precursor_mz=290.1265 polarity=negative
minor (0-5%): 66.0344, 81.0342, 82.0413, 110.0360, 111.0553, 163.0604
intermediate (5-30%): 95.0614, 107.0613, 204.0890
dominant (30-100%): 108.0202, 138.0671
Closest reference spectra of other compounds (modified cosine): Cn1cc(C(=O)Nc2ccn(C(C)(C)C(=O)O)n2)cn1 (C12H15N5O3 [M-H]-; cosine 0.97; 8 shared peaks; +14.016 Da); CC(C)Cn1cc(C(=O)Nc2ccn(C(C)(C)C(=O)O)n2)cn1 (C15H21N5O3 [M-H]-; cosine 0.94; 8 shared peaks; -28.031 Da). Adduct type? [M-H]-. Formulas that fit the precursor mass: C13H17N5O3 (+2.2 ppm), C8H17F4N5O2 (+6.7 ppm), C13H17F4N3 (-7.2 ppm); 17 CHNOPSFCl formulas within 10 ppm. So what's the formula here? C13H17N5O3. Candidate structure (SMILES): CCn1cc(C(=O)Nc2ccn(C(C)(C)C(=O)O)n2)cn1. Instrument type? Bruker timsTOF Pro 2. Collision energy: 40 eV. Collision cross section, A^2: 166.2.
